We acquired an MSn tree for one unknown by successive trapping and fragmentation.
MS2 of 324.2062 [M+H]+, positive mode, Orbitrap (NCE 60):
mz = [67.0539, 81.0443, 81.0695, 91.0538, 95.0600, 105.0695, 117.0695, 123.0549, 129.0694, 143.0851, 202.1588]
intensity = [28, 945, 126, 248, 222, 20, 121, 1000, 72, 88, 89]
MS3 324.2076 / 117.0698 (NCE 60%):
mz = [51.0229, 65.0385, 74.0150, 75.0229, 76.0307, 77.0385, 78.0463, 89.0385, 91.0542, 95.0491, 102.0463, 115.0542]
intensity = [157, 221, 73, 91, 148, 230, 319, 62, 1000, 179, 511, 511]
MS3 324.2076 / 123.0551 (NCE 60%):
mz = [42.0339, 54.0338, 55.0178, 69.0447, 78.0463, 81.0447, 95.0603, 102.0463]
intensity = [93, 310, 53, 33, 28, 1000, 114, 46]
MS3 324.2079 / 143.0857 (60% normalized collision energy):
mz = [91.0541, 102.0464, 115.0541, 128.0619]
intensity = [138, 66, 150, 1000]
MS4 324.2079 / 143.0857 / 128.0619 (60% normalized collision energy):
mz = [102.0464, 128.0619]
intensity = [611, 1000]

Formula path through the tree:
C20H26N3O+, minus C11H17N3O gives C9H9+
C20H26N3O+, minus C14H19N gives C6H7N2O+
C20H26N3O+, minus C9H15N3O gives C11H11+, minus CH3 gives C10H8+
What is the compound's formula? C20H25N3O
In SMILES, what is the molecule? O=C(CCc1ncc[nH]1)N1C2CCC1CC(Cc1ccccc1)C2
